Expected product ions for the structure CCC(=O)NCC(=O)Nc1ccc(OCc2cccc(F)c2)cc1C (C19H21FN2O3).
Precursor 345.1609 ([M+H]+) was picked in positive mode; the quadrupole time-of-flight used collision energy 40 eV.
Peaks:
**large (30-100%)** 109.045 [C7H6F+]; 123.068; 232.113 [C14H15FNO+]
**medium (5-30%)** 86.060 [C4H8NO+]; 122.061 [C7H8NO+]; 187.092 [C13H12F+]
**small (0-5%)** 95.072 [C6H9N+]; 114.056 [C5H8NO2+]
Ion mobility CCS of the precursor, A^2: 267.5
